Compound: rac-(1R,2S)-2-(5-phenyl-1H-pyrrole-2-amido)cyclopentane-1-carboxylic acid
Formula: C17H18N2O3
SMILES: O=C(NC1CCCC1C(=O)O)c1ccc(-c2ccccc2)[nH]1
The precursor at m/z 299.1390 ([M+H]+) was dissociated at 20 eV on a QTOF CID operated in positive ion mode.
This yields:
"112.076","260"[C6H10NO+] "130.087","96"[C6H12NO2+] "144.081","24"[C10H10N+] "170.061","1000"[C11H8NO+] "188.072","159"[C11H10NO2+] "281.130","227"[C17H17N2O2+].
CCS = 173.4
